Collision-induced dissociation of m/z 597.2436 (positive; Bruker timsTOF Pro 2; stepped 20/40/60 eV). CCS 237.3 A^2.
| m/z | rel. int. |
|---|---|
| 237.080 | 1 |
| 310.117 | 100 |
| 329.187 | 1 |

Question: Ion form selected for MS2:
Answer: [2M+Na]+
Question: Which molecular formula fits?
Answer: C15H17N3O3
Question: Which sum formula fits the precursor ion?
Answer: C30H34N6NaO6+
Question: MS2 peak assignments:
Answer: 310.117 C15H17N3NaO3+
